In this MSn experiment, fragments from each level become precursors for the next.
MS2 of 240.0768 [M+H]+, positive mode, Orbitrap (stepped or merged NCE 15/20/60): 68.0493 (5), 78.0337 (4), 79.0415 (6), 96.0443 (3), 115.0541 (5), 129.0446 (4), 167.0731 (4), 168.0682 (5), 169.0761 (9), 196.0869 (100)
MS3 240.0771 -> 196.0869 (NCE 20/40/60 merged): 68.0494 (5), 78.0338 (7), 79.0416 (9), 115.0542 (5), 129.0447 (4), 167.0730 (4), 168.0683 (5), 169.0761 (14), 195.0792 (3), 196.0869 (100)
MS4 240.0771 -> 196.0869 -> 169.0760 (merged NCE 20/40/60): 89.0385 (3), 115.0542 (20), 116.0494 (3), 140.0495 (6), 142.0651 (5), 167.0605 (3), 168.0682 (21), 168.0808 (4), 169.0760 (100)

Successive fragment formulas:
C13H10N3O2+ -(CO2)-> C12H10N3+ -(CHN)-> C11H9N2+
1. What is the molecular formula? C13H9N3O2
2. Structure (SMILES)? c1cccc2c1cnn2-c1cccnc1C(=O)O
